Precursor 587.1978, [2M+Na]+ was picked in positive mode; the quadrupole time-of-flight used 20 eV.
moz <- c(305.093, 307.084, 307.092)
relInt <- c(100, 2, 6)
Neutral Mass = 282.1038
Formula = C13H18N2O3S
Rdbe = 6
